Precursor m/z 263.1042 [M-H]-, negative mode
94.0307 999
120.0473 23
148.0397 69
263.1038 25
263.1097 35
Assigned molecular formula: C13H16N2O4
Write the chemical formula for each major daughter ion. 148.0397 C8H6NO2-; 94.0307 C5H4NO-
Please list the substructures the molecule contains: carboxylic acid; amide; pyridine; pyrrolidine
Give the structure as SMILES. CC(Oc1cccnc1)C(=O)N1CCCC1C(=O)O
Library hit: (2R)-1-[2-(pyridin-3-yloxy)propanoyl]pyrrolidine-2-carboxylic acid
MS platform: Bruker timsTOF Pro 2
Energy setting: 20/40/60 eV combined
Collision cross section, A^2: 161.2
